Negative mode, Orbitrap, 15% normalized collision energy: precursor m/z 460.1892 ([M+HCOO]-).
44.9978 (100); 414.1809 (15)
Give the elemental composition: C22H26FN3O4
State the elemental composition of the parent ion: C23H27FN3O6-
How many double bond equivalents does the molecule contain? 11
Write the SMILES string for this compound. C(CNC(=O)c1ccc(F)cc1)N1CCN(c2cccc3c2OCC(CO)O3)CC1
Give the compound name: Flesinoxan
